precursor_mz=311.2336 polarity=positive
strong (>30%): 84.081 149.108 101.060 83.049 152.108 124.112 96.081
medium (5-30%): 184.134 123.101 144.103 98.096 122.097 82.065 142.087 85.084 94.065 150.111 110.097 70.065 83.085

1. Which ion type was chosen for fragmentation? [M+H]+
2. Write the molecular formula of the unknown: C17H30N2O3
3. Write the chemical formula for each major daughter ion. 184.134 C10H18NO2+; 152.108 C9H14NO+; 149.108 C9H13N2+; 124.112 C8H14N+; 101.060 C5H9O2+; 96.081 C6H10N+; 84.081 C5H10N+; 83.049 C5H7O+
4. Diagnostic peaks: 84.081 = tetrahydropyridinium (piperidine type)
5. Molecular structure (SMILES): C1(NC(=O)C2CCCN(CCCCC(=O)O)C2)CCCCC1
6. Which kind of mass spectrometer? Bruker timsTOF Pro 2
7. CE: 60 eV
8. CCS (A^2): 179.1
